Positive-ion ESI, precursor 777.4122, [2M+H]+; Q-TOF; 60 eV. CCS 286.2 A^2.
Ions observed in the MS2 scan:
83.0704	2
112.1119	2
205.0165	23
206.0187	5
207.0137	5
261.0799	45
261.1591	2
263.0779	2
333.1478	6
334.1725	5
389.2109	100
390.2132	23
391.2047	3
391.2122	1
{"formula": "C21H29ClN4O", "smiles": "CC(C)(C)n1cc(C(=O)NCCC2CCCNC2)c(-c2ccccc2Cl)n1"}
